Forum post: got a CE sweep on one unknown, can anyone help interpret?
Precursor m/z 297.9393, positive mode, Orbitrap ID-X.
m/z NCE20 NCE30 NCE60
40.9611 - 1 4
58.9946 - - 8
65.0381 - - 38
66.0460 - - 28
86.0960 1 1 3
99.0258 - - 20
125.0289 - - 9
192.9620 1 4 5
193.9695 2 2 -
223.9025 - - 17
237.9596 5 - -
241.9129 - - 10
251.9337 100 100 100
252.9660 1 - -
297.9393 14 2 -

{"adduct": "[M+H]+", "formula": "C7H8INO2S", "smiles": "CC(C)(C(=O)O)c1csc(I)n1"}
